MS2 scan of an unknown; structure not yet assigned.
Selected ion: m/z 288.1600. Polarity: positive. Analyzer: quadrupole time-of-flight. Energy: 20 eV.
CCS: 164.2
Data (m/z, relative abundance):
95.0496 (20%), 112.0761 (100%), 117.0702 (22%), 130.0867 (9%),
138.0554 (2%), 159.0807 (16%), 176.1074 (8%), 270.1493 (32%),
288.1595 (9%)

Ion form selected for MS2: [M+H]+. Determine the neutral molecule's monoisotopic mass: 287.1521. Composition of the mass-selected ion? C17H22NO3+. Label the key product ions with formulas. 270.1493 C17H20NO2+; 117.0702 C9H9+; 112.0761 C6H10NO+. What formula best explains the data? C17H21NO3. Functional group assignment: carboxylic acid, amide, benzene ring. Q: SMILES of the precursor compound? C=CC(CC(=O)NC1CCCC1C(=O)O)c1ccccc1.
